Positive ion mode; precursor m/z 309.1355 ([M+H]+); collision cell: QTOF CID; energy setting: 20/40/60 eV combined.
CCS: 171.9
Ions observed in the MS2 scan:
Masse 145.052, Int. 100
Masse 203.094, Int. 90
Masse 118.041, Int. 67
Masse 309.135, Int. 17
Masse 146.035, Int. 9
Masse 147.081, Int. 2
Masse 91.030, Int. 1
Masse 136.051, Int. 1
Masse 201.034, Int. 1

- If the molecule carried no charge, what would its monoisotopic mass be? 308.1273
- Ion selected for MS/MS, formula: C17H17N4O2+
- Dominant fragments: 203.094 C10H11N4O+; 145.052 C7H5N4+; 118.041 C6H4N3+
- Fragment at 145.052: C7H5N4+
- Which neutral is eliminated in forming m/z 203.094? C7H6O
- What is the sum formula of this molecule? C17H16N4O2
- In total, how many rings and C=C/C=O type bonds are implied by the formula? 12
- Substructures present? amide, benzene ring, pyridine, imidazole
- Which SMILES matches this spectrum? C1c2ccccc2OCC(C)N1C(=O)c1ccc2nc[nH]c2n1
